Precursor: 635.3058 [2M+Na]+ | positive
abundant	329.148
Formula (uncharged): C16H22N2O4. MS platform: Bruker timsTOF Pro 2. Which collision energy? stepped 20/40/60 eV. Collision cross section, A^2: 250.8.
